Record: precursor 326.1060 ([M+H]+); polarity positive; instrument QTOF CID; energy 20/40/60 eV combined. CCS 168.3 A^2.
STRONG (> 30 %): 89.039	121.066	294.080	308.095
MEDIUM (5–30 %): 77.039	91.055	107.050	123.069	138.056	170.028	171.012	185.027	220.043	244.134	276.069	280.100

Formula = C15H19NO5S
Fragments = 308.095 C15H18NO4S+, 294.080 C14H16NO4S+, 185.027 C8H9O3S+, 121.066 C8H9O+, 89.039 C7H5+
Smiles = COCc1cccc(S(=O)(=O)N2C3CCC2C(C(=O)O)C3)c1
